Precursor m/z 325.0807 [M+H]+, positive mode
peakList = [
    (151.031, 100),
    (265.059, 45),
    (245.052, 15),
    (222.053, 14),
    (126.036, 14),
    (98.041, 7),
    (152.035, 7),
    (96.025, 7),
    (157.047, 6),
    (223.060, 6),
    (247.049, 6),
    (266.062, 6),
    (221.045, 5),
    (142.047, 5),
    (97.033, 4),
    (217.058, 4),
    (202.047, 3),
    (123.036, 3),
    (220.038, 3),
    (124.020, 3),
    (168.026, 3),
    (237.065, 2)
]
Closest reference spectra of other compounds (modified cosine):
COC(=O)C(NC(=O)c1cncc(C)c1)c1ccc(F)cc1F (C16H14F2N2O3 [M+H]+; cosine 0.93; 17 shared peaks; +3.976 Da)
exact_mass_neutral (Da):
324.0722
Formula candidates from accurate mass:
C8H18ClFN2O8 (-0.5 ppm), C14H16ClF3O3 (-1.8 ppm), C16H15F2O3P (+2.3 ppm), C15H11F3N2O3 (+3.8 ppm); 88 CHNOPSFCl formulas within 10 ppm
Formula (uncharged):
C15H11F3N2O3
Main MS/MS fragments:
265.059 C13H8F3N2O+, 247.049 C13H6F3N2+, 245.052 C13H7F2N2O+
Can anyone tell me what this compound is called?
methyl 2-(2,4-difluorophenyl)-2-[(5-fluoropyridin-3-yl)formamido]acetate
Canonical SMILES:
COC(=O)C(NC(=O)c1cncc(F)c1)c1ccc(F)cc1F
Instrument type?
Bruker timsTOF Pro 2
Collision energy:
40 eV
CCS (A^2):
178.4
